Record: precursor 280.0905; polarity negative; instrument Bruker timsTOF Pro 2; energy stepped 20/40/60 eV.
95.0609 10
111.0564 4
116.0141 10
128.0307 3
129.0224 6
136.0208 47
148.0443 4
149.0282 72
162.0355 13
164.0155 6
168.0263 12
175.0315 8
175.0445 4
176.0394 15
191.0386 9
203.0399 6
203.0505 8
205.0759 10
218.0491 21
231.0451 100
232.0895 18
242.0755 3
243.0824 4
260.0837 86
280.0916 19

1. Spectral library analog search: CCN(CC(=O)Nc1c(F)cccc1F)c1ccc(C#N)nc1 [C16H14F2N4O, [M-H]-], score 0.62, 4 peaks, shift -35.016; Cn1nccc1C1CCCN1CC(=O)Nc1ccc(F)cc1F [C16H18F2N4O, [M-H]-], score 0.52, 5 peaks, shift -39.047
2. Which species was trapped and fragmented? [M-H]-
3. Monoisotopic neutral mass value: 281.0976
4. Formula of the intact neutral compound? C13H13F2N3O2
5. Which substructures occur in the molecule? amide, benzene ring, pyrazole, aryl fluoride
6. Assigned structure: N(C(=O)COc1cnn(CC)c1)c1ccc(F)cc1F
